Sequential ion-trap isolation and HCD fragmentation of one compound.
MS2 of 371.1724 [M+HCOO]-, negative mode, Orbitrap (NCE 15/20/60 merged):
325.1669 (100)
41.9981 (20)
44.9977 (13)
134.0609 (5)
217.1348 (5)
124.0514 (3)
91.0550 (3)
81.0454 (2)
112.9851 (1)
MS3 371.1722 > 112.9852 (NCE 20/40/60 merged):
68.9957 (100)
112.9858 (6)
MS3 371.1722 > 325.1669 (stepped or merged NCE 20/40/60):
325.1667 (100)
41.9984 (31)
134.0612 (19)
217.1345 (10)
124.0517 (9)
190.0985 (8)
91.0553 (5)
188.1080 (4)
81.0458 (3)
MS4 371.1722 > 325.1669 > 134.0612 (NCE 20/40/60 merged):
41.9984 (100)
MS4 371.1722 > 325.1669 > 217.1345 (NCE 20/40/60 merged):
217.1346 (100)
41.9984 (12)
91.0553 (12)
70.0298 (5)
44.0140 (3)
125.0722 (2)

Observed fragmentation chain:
C19H23N4O4- -(CH2O2)-> C18H21N4O2- -(C10H13N3O)-> C8H8NO-
C19H23N4O4- -(CH2O2)-> C18H21N4O2- -(C5H4N2O)-> C13H17N2O-
FORMULA	C18H22N4O2
SMILES	Cc1cc(C(=O)N2CCC(NC(=O)c3ccccc3C)CC2)n[nH]1
